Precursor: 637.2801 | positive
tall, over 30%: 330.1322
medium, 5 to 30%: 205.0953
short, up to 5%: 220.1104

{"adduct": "[2M+Na]+", "formula": "C14H18FN5O2", "precursor_ion": "C28H36F2N10NaO4+", "smiles": "CN(C)C(=O)C1CC(=O)N(C2CN(c3ncc(F)cn3)C2)C1", "instrument": "Bruker timsTOF Pro 2", "collision_energy": "60 eV", "ccs": "240.6"}
